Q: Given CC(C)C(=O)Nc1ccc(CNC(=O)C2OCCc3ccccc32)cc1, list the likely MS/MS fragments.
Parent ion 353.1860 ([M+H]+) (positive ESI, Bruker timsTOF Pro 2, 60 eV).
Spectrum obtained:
m/z	Height [%]
77.0387	5.4
79.0547	4.6
94.0656	2.7
105.0702	2.4
106.0655	100.0
133.0654	5.3
